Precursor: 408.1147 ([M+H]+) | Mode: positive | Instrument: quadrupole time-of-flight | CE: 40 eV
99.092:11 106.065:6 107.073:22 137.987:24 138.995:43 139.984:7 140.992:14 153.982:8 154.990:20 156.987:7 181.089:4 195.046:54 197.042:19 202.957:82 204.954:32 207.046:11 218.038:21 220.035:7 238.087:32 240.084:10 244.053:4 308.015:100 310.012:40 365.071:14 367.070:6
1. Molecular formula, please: C19H22ClN3O3S
2. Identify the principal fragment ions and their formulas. 365.071 C17H18ClN2O3S+, 308.015 C14H11ClNO3S+, 202.957 C7H4ClO3S+, 138.995 C7H4ClO+, 107.073 C7H9N+
3. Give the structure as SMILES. CN1CCN(C(=O)c2cc(S(=O)(=O)N(C)c3ccccc3)ccc2Cl)CC1
